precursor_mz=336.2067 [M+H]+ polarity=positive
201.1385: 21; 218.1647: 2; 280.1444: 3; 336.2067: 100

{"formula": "C21H25N3O", "smiles": "CC(C)Cn1c(C(C)NC(=O)Cc2ccccc2)nc2ccccc21", "instrument": "Orbitrap ID-X", "collision_energy": "NCE 20%"}
